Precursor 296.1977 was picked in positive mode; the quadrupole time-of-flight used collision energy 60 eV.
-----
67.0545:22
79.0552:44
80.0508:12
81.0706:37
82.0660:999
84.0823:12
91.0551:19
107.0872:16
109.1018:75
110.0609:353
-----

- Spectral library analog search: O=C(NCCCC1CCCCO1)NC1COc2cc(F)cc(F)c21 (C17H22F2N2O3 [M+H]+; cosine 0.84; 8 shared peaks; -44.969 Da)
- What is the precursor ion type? [M+H]+
- exact_mass_neutral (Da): 295.1896
- Provide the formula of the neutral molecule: C15H25N3O3
- Proposed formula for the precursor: C15H26N3O3+
- What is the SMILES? C1(C)(C)CCCC(CNC(=O)NCc2coc(CC)n2)O1
- Title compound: 1-[(6,6-dimethyloxan-2-yl)methyl]-3-[(2-ethyl-1,3-oxazol-4-yl)methyl]urea
